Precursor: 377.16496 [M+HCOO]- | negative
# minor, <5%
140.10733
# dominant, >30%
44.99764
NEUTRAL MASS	332.1671
FORMULA	C17H24N4OS
SMILES	CCc1cc2c(N3CCC(C(=O)NC(C)(C)C)C3)ncnc2s1
INSTRUMENT	Orbitrap ID-X
COLLISION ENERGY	60% (normalized)
